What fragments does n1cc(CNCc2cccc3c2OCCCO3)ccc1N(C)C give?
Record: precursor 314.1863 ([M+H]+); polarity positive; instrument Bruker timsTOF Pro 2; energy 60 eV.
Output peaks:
77.0386 10 C6H5+
79.0418 17 C5H5N+
80.0494 23 C5H6N+
92.0500 27 C6H6N+
93.0576 38 C6H7N+
94.0653 29 C6H8N+
107.0609 23 C6H7N2+
108.0684 26 C6H8N2+
108.0812 37 C7H10N+
121.0765 80 C7H9N2+
123.0923 40 C7H11N2+
135.0442 11 C8H7O2+
135.0920 10 C8H11N2+
136.0873 14 C7H10N3+
136.1001 13 C8H12N2+
137.1079 100 C8H13N2+
150.1034 23 C8H12N3+
Collision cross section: 164.6
